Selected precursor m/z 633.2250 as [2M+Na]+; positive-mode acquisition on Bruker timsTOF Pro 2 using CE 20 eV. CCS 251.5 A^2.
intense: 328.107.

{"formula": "C15H16FN3O3"}
